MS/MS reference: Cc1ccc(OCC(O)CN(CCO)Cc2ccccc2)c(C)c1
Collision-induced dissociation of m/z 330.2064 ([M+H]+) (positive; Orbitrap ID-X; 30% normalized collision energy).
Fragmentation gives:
strong (>30%): 91.0538 [C7H7+]
medium (5-30%): 74.0597 [C3H8NO+] 100.0752 [C5H10NO+] 118.0858 [C5H12NO2+] 161.0957 [C11H13O+] 164.1069 [C10H14NO+] 330.2063 [C20H28NO3+]
